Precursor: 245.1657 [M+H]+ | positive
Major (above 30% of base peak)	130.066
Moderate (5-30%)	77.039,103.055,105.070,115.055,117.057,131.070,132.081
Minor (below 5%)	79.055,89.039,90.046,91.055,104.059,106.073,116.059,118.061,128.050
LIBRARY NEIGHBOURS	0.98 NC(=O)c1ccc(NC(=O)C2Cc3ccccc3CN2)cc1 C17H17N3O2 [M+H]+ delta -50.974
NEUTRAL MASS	244.1576
CANDIDATE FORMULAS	C13H25O2P (-3.2 ppm), C15H20N2O (+3.5 ppm), C14H25ClO (-4.0 ppm), C10H20F4N2 (+8.9 ppm), C8H17FN8 (+9.8 ppm); 6 CHNOPSFCl formulas within 10 ppm
FORMULA	C15H20N2O
GROUPS	amide, secondary amine, benzene ring
SMILES	O=C(NCCC1CC1)C1Cc2ccccc2CN1
INSTRUMENT	Bruker timsTOF Pro 2
COLLISION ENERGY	60 eV
CCS	162.7
